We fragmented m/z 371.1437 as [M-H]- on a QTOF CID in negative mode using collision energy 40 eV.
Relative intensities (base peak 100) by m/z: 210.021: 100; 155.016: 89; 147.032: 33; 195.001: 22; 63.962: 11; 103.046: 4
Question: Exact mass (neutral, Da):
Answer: 372.1508
Question: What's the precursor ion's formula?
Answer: C20H23N2O3S-
Question: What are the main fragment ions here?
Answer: 210.021 C9H8NO3S-, 155.016 C7H7O2S-, 63.962 O2S-
Question: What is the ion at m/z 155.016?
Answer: C7H7O2S-
Question: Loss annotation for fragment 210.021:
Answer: C11H15N
Question: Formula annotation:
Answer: C20H24N2O3S
Question: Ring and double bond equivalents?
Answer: 10
Question: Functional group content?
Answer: urea, benzene ring, piperidine
Question: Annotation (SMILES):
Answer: CS(=O)(=O)c1ccc(CNC(=O)N2CCC(c3ccccc3)CC2)cc1
